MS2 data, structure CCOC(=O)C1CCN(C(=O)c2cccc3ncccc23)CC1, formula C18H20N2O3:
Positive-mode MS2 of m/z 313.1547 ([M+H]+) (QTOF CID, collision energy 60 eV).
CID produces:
# high [over 30%]
158.060 / 130.065 / 129.058
# mid [5 to 30%]
128.050 / 103.055 / 77.039
# low [up to 5%]
102.047
